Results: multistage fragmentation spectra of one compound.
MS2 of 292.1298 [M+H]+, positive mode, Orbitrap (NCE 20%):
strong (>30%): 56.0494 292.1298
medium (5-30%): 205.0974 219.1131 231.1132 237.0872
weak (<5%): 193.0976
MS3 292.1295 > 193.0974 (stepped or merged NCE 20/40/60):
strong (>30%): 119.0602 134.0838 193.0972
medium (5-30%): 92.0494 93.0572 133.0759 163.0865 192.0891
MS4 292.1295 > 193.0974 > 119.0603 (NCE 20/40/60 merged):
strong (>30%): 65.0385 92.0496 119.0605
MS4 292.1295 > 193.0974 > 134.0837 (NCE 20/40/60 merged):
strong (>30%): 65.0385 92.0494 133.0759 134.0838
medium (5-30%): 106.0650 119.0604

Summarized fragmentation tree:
C14H18N3O4+ -(C4H5NO2)-> C10H13N2O2+ -(C3H6O2)-> C7H7N2+
C14H18N3O4+ -(C4H5NO2)-> C10H13N2O2+ -(C2H3O2)-> C8H10N2+
Question: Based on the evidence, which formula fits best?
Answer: C14H17N3O4
Question: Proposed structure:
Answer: NCC1CN(c2ccc(N3CCOCC3=O)cc2)C(=O)O1
